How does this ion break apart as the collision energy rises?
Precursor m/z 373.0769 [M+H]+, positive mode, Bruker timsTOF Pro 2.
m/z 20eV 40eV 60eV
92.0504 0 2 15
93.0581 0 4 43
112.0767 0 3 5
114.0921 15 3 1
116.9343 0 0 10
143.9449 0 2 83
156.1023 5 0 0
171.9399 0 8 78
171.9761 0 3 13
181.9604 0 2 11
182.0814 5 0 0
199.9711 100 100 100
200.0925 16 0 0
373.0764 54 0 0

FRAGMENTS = 200.0925 C9H14NO4+, 199.9711 C7H7BrNO+, 181.9604 C7H5BrN+, 171.9761 C6H7BrN+, 171.9399 C5H3BrNO+, 143.9449 C4H3BrN+, 114.0921 C6H12NO+, 93.0581 C6H7N+
FORMULA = C15H21BrN2O4
SMILES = CCn1cc(Br)cc1C(=O)N(CCC(=O)O)CC1CCCO1
